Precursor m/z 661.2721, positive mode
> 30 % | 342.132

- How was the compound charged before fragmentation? [2M+Na]+
- Which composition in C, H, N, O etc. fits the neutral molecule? C17H21NO5
- What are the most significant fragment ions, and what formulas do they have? 342.132 C17H21NNaO5+
- Instrument: Bruker timsTOF Pro 2
- CE: 40 eV
- Collision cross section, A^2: 235.3
